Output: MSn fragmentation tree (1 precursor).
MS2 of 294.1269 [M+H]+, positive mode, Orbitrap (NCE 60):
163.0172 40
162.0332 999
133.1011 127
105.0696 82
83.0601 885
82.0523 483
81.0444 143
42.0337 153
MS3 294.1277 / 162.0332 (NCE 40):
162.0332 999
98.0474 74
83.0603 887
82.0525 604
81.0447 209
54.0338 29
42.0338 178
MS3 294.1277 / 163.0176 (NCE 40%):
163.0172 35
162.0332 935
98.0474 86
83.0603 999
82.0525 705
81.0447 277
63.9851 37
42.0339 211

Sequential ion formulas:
C14H20N3O2S+, minus C10H12 gives C4H8N3O2S+
FORMULA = C14H19N3O2S
SMILES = Cc1cc(C)cc(C(C)NS(=O)(=O)c2cn(C)cn2)c1
NAME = N-[1-(3,5-dimethylphenyl)ethyl]-1-methyl-1H-imidazole-4-sulfonamide
